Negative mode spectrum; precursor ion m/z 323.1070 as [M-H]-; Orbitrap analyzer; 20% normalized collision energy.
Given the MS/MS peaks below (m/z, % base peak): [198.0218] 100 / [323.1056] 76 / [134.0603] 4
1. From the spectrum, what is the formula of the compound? C15H20N2O4S
2. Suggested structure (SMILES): C(=O)(NC1CCCCC1)NS(=O)(=O)c1ccc(C(C)=O)cc1
3. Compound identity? acetohexamide
